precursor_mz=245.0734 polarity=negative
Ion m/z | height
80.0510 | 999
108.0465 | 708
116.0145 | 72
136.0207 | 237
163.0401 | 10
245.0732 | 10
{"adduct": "[M-H]-", "formula": "C13H11FN2O2", "fragments": "136.0207 C7H3FNO-; 116.0145 C7H2NO-; 80.0510 C5H6N-", "smiles": "Cn1ccc(C(=O)Nc2ccc(F)cc2)cc1=O", "instrument": "Bruker timsTOF Pro 2", "collision_energy": "40 eV", "ccs": "155.2"}
